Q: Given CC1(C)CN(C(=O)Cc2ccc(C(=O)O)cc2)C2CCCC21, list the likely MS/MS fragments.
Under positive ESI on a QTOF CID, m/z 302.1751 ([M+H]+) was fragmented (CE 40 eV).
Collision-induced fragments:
67.0545	51
72.0810	37
79.0546	48
81.0701	221
91.0546	65
107.0495	116
123.1173	75
135.0444	999
140.1439	44
163.0394	60
180.0659	67
302.1754	207
CCS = 175.6
